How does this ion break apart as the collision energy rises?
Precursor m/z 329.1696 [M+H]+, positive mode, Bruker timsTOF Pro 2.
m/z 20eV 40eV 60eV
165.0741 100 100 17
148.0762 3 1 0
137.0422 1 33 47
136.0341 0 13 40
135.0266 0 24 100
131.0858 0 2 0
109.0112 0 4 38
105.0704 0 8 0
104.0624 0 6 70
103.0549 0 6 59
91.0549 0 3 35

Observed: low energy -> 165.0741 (C10H13S+) base peak; high energy -> 135.0266 (C8H7S+) base peak.
Peak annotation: 165.0741 C10H13S+; 137.0422 C8H9S+; 136.0341 C8H8S+; 135.0266 C8H7S+; 109.0112 C6H5S+; 104.0624 C8H8+; 103.0549 C8H7+; 91.0549 C7H7+. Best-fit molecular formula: C19H24N2OS. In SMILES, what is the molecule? CCSc1ccc(C(C)NC(=O)C(CN)c2ccccc2)cc1.
